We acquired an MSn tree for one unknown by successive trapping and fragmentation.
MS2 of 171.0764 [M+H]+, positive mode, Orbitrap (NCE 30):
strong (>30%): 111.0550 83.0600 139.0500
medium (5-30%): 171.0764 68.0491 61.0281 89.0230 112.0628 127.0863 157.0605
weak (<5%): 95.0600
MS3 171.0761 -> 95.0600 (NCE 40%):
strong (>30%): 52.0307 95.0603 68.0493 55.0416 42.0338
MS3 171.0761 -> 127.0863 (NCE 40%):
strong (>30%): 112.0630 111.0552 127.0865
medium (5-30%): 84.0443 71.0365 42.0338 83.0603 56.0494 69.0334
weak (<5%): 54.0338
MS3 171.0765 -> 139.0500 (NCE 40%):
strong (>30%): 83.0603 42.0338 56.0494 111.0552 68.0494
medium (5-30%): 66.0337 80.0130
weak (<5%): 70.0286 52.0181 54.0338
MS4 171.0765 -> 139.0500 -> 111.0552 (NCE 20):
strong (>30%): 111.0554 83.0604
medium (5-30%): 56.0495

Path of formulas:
C7H11N2O3+ -(C2H4O3)-> C5H7N2+
C7H11N2O3+ -(CO2)-> C6H11N2O+
C7H11N2O3+ -(CH4O)-> C6H7N2O2+ -(CO)-> C5H7N2O+
Question: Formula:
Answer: C7H10N2O3
Question: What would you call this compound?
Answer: 2-methoxy-2-(1-methyl-1H-pyrazol-4-yl)acetic acid
Question: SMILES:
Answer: COC(C(=O)O)c1cnn(C)c1
